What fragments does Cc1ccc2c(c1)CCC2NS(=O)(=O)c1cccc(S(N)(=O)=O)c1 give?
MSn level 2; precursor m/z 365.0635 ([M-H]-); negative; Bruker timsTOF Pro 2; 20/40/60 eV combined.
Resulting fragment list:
peak_mz, RelativeIntensity, Annotation
79.981, 9.7, H2NO2S-
107.061, 7.4, 
155.005, 13.9, C6H5NO2S-
156.012, 8.8, C6H6NO2S-
171.024, 18.6, 
219.975, 8.6, C6H6NO4S2-
234.986, 43.3, 
365.064, 100.0, C16H17N2O4S2-
Ion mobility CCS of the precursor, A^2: 184.1
